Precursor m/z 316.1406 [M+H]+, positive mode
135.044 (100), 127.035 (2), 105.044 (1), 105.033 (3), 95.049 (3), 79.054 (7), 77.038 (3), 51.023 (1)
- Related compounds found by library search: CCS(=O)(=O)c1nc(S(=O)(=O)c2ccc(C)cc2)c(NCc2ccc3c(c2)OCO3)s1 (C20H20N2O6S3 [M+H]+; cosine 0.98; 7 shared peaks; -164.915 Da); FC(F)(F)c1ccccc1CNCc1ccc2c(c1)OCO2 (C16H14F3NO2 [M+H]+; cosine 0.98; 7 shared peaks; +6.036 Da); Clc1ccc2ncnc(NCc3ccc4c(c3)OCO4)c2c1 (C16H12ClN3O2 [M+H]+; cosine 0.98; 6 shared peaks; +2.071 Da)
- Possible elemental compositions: C15H17N5O3 (+0.6 ppm), C12H21ClF3N3O (+2.5 ppm), C9H18N9O2P (+3.9 ppm); 19 CHNOPSFCl formulas within 5 ppm
- Anyone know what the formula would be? C15H17N5O3
- Which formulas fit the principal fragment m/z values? 135.044 C8H7O2+; 95.049 C6H7O+; 79.054 C6H7+
- In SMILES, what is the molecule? O=c1nc(N2CCN(Cc3ccc4c(c3)OCO4)CC2)cn[nH]1
- What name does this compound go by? 5-[4-(1,3-benzodioxol-5-ylmethyl)-1-piperazinyl]-1,2,4-triazin-3(2H)-one
- Instrument: Orbitrap ID-X
- Which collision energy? NCE 60%
